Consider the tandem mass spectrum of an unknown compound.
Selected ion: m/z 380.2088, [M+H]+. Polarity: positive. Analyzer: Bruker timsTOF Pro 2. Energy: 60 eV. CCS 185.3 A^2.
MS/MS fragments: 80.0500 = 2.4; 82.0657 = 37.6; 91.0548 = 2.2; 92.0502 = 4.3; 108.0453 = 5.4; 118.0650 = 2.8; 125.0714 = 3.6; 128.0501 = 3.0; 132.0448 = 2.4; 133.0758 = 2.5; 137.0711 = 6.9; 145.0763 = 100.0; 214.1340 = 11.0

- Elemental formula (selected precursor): C21H26N5O2+
- Propose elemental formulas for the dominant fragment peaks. 214.1340 C13H16N3+, 145.0763 C9H9N2+, 137.0711 C7H9N2O+, 128.0501 C9H6N+, 125.0714 C6H9N2O+, 108.0453 C6H6NO+, 92.0502 C6H6N+, 82.0657 C5H8N+
- Determine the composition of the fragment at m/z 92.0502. C6H6N+
- What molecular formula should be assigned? C21H25N5O2
- Ring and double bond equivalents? 12
- Structure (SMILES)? CC(=O)NCc1cc(OC2CCN(Cc3nc4ccccc4n3C)C2)ccn1
